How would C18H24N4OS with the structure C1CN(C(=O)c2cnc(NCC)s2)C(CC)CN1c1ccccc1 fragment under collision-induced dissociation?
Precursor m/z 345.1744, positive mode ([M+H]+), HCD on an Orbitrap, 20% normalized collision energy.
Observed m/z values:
155.0273 100 C6H7N2OS+
191.1544 12 C12H19N2+
345.1742 48 C18H25N4OS+
